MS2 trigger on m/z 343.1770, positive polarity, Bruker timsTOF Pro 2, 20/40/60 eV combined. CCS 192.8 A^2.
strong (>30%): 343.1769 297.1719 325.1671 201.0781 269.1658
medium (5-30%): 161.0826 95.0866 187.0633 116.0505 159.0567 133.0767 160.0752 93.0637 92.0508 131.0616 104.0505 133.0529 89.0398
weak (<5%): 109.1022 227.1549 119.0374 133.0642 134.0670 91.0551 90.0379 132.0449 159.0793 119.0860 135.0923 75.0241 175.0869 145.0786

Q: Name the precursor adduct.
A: [M+H]+
Q: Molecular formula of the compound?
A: C18H22N4O3
Q: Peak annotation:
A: 325.1671 C18H21N4O2+; 297.1719 C17H21N4O+; 201.0781 C10H9N4O+; 161.0826 C8H9N4+; 95.0866 C7H11+
Q: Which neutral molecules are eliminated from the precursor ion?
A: H2O (water) to 325.1671; CH2O2 (formic acid (or H2O + CO)) to 297.1719
Q: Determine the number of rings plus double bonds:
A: 10
Q: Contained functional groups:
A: carboxylic acid; amide; benzene ring
Q: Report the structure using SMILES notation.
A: O=C(CC1(C(=O)O)CCCCCC1)Nc1cccc(-n2ccnn2)c1
